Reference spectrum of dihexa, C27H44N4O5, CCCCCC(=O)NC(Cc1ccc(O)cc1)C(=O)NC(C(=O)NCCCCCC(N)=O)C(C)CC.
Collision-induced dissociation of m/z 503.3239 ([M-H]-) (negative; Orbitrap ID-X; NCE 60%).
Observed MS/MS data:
DOMINANT (30-100%) at m/z 114.092 [C6H12NO-] 119.050 [C8H7O-] 151.087 [C8H11N2O-] 224.176 [C12H22N3O-] 242.187 [C12H24N3O2-] 281.198 [C14H25N4O2-] 299.208 [C14H27N4O3-].
INTERMEDIATE (5-30%) at m/z 129.103 [C6H13N2O-] 169.098 [C8H13N2O2-] 211.097.
